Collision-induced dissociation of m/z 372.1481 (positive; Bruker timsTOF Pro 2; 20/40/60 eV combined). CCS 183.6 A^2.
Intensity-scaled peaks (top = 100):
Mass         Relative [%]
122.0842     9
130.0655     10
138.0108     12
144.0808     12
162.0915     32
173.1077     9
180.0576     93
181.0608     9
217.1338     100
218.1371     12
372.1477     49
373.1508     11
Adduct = [M+H]+
Precursor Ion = C20H23ClN3O2+
Formula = C20H22ClN3O2
Rdbe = 11
Groups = amide; lactam; aniline nitrogen; benzene ring; aryl chloride
Smiles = CC(=O)N(C)c1cccc(NC2CCCN(c3ccccc3Cl)C2=O)c1
